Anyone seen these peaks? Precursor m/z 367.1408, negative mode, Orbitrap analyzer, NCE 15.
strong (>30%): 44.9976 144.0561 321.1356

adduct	[M+HCOO]-
candidate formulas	C18H18N4O2 (-1.2 ppm), C13H18F4N4O (+2.9 ppm), C17H22O6 (+3.0 ppm), C15H27FO2S2 (-3.3 ppm), C11H18N10S (-3.3 ppm); 20 CHNOPSFCl formulas within 5 ppm
formula	C18H18N4O2
fragments	321.1356 C18H17N4O2-, 144.0561 C8H6N3-
rdbe	12
groups	amide; methoxy; benzene ring; pyridine; imidazole
smiles	COc1ccc(C(=O)NCCn2ccnc2-c2cccnc2)cc1
